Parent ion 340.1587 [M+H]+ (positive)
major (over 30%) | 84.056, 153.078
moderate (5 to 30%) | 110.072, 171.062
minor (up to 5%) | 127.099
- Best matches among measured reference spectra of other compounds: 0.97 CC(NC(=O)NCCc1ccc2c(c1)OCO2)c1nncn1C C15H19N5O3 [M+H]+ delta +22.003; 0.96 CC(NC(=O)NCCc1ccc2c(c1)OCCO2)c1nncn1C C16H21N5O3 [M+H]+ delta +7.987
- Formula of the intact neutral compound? C15H19F2N5O2
- Identify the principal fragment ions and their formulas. 171.062 C9H9F2O+; 127.099 C5H11N4+; 84.056 C3H6N3+
- Proposed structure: CC(NC(=O)NCc1cccc(OCC(F)F)c1)c1nncn1C
- Chemical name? 1-{[3-(2,2-difluoroethoxy)phenyl]methyl}-3-[1-(4-methyl-4H-1,2,4-triazol-3-yl)ethyl]urea
- Instrument: Bruker timsTOF Pro 2
- Which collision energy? 40 eV
- CCS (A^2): 169.6
